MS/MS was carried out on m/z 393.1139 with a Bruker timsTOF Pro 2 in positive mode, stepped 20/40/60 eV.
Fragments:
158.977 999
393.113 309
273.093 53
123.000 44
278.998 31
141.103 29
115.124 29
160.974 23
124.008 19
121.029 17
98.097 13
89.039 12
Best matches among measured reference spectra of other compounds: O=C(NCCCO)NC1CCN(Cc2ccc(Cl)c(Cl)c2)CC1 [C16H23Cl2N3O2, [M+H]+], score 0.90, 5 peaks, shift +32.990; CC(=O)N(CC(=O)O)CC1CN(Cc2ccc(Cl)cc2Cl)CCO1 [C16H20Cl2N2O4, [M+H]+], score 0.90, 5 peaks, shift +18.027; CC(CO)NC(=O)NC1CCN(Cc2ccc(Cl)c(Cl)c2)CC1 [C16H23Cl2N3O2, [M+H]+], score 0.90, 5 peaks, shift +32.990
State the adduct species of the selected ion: [M+H]+
Neutral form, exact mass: 392.1058
Which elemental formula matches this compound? C20H22Cl2N2O2
Product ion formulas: 278.998 C14H9Cl2O2+, 158.977 C7H5Cl2+, 123.000 C7H4Cl+
Assigned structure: CC1(CN)CCN(C(=O)c2ccccc2OCc2ccc(Cl)cc2Cl)C1
Give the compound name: 1-(1-{2-[(2,4-dichlorophenyl)methoxy]benzoyl}-3-methylpyrrolidin-3-yl)methanamine
